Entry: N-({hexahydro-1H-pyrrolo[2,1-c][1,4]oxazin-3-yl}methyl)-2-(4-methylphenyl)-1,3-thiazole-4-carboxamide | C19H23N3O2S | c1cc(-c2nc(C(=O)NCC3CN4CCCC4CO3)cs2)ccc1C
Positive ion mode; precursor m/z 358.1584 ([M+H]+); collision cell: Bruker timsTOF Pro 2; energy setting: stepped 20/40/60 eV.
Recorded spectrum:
70.066 (2, C4H8N+), 84.081 (5, C5H10N+), 96.082 (6, C6H10N+), 112.113 (7, C7H14N+), 114.092 (6, C6H12NO+), 126.092 (3, C7H12NO+), 130.066 (7), 138.092 (6, C8H12NO+), 140.108 (53, C8H14NO+), 159.015 (2, C9H5NS+), 174.038 (13, C10H8NS+), 176.047 (2), 188.053 (2), 202.033 (31, C11H8NOS+), 204.045 (11), 215.064 (4, C12H11N2S+), 358.159 (100, C19H24N3O2S+)
CCS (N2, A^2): 191.6
